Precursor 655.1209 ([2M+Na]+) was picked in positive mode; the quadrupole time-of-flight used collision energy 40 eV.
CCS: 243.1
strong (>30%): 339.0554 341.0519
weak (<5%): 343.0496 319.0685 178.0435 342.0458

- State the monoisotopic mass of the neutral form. 316.0648
- Assigned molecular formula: C13H17ClN2O3S
